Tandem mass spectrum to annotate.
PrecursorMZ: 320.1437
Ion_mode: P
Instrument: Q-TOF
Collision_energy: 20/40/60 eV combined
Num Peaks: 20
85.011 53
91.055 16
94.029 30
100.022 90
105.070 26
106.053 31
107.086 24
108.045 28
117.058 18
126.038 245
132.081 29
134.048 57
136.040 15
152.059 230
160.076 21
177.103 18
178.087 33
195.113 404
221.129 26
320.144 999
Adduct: [M+H]+
Neutral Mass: 319.1354
Formula: C16H21N3O2S
Rdbe: 8
Groups: amide, phenol, pyridine, thiazole
Smiles: Cc1ncc(C(C)NC(=O)c2cc(O)nc(CC(C)C)c2)s1
Name: 2-hydroxy-N-[1-(2-methyl-1,3-thiazol-5-yl)ethyl]-6-(2-methylpropyl)pyridine-4-carboxamide
